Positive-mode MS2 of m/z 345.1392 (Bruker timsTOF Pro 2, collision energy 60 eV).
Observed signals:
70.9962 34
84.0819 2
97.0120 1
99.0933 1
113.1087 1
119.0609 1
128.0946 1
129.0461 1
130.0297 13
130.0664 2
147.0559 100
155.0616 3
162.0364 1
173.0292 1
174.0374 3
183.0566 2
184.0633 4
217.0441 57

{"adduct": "[M+H]+", "formula": "C17H20N4O2S", "smiles": "CC1C(=O)NCCCN1Cc1csc(-c2ccc(C(N)=O)cc2)n1"}
